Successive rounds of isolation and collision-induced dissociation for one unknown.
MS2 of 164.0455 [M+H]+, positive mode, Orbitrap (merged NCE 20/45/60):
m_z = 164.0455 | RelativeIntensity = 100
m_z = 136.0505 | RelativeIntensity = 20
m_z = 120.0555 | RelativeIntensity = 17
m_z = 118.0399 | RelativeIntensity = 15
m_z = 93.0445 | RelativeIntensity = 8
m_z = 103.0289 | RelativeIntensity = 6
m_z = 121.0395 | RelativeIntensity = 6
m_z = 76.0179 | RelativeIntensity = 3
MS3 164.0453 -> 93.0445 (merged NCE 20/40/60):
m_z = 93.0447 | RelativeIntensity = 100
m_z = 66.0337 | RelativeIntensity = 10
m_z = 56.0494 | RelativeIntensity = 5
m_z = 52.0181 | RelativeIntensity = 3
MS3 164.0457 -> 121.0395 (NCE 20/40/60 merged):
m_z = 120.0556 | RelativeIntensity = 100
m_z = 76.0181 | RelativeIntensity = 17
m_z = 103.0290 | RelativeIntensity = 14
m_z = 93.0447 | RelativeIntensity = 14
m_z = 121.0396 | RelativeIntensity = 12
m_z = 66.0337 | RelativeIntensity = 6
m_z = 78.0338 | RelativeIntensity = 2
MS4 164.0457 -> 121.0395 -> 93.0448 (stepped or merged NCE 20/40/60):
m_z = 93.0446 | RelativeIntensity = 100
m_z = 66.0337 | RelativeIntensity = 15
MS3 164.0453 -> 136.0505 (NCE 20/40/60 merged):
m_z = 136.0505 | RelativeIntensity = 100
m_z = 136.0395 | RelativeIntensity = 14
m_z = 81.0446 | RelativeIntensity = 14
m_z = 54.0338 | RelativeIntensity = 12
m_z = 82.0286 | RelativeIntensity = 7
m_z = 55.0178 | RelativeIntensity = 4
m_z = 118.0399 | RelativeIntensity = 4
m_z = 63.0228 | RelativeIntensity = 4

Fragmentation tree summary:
C7H6N3O2+ -(CHNO)-> C6H5N2O+ -(CO)-> C5H5N2+
C7H6N3O2+ -(CO)-> C6H6N3O+
Question: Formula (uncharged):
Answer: C7H5N3O2
Question: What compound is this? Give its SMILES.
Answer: n1cc(C(=O)O)cc2[nH]cnc12
Question: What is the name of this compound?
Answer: 3H-IMIDAZO[4,5-B]PYRIDINE-6-CARBOXYLIC ACID
